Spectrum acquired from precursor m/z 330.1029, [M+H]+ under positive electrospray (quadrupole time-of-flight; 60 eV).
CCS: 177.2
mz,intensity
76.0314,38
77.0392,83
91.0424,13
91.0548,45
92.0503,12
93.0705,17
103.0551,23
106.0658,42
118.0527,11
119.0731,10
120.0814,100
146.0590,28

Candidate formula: C15H15N5O2S. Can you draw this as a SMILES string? Cc1cccc(C)c1NS(=O)(=O)c1cccc(-n2cnnn2)c1.
